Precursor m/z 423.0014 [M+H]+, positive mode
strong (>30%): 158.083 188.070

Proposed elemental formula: C17H15BrN2O4S. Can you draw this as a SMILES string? O=C(O)C(Cc1c[nH]c2ccccc12)NS(=O)(=O)c1ccc(Br)cc1. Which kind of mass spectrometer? Orbitrap ID-X. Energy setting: NCE 30%.
